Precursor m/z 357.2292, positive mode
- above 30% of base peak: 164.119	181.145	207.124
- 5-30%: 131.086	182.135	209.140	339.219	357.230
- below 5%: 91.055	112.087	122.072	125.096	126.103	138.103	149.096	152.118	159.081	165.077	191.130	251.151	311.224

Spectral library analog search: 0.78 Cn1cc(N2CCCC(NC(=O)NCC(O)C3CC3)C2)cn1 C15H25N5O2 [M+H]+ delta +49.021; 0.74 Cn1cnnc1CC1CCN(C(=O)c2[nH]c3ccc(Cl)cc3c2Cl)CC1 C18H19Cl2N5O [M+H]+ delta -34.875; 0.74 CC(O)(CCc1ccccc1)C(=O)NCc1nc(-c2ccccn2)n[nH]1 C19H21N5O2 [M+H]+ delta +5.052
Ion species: [M+H]+
What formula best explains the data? C20H28N4O2
Compound: 2-hydroxy-2-methyl-3-phenyl-N-[2-(propan-2-yl)-5H,6H,7H,8H-[1,2,4]triazolo[1,5-a]pyridin-6-yl]butanamide
In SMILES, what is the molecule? CC(C)c1nc2n(n1)CC(NC(=O)C(C)(O)C(C)c1ccccc1)CC2
Instrument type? Bruker timsTOF Pro 2
Which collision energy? 40 eV
Collision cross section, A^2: 189.8
